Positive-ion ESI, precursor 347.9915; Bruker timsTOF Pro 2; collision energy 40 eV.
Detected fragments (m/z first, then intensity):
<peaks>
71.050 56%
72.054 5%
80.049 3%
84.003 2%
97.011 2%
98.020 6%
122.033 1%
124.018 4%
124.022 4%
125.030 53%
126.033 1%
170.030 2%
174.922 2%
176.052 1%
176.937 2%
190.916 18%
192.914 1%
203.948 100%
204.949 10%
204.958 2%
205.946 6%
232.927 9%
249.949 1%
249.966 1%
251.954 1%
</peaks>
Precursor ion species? [M+H]+. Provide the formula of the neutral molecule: C12H14BrNO4S. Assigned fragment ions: 232.927 C7H6BrO2S+, 203.948 C6H7BrNS+, 125.030 C6H7NS+, 124.022 C6H6NS+, 98.020 C5H6S+, 71.050 C4H7O+. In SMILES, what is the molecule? O=C(O)C(Cc1sccc1Br)NC(=O)C1CCCO1.
